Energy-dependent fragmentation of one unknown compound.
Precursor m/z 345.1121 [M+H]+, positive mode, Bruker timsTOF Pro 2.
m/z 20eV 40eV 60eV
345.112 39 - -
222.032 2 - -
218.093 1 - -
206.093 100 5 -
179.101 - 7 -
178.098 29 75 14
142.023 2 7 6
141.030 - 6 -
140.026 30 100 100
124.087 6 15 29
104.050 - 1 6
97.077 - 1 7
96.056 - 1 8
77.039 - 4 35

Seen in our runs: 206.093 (C10H12N3O2+) tops the low-energy scan, 140.026 (C7H7ClN+) tops the high-energy scan.
Fragments	206.093 C10H12N3O2+; 178.098 C9H12N3O+; 140.026 C7H7ClN+; 124.087 C6H10N3+; 77.039 C6H5+
Formula	C17H17ClN4O2
Smiles	O=C1CC(C(=O)N2CCCc3n[nH]cc32)CN1c1ccccc1Cl
